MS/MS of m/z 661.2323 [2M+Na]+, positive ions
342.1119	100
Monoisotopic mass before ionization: 319.1220. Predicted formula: C17H18FNO4. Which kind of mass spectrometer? Bruker timsTOF Pro 2. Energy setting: 20 eV. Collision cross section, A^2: 239.5.
